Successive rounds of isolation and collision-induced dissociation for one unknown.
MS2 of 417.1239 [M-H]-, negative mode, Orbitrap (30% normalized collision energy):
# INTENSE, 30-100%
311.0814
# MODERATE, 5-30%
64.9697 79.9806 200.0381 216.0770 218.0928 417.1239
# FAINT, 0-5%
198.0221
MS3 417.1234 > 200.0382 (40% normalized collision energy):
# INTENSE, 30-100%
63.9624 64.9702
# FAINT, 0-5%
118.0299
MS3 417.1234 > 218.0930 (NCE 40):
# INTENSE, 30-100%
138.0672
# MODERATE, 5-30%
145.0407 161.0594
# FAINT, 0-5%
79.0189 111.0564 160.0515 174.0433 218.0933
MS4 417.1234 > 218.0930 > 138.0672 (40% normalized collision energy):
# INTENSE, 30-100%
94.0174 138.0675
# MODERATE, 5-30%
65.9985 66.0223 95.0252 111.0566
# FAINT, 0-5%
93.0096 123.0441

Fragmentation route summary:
C19H21N4O5S- -(C11H11N3O2)-> C8H10NO3S-
C19H21N4O5S- -(C8H9NO3S)-> C11H12N3O2- -(C5H4O)-> C6H8N3O-
Question: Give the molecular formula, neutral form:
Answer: C19H22N4O5S
Question: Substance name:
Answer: 5-(4-{[(2-METHOXYPHENYL)METHYL]SULFAMOYL}-5-METHYLFURAN-2-YL)-N,N-DIMETHYL-1H-PYRAZOLE-4-CARBOXAMIDE
Question: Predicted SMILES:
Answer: COc1ccccc1CNS(=O)(=O)c1cc(-c2[nH]ncc2C(=O)N(C)C)oc1C
